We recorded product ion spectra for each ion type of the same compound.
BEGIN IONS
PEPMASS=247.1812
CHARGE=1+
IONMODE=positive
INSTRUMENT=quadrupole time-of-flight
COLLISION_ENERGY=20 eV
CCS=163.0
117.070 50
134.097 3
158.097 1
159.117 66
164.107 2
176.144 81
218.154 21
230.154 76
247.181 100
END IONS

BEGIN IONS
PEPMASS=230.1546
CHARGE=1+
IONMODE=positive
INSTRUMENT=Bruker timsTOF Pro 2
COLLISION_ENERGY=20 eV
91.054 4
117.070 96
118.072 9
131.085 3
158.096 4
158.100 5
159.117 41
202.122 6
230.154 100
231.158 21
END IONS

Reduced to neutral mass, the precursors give 246.1739 from 247.1812 as [M+H]+, 246.1739 from 230.1546 as [M+H-NH3]+.
Best-fit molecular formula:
C15H22N2O
Identify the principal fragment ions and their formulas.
from the [M+H-NH3]+ precursor, 202.122 C13H16NO+, 159.117 C12H15+, 158.096 C11H12N+, 117.070 C9H9+, 91.054 C7H7+
Translate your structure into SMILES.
CCCC1c2ccccc2CCN1C(=O)CCN
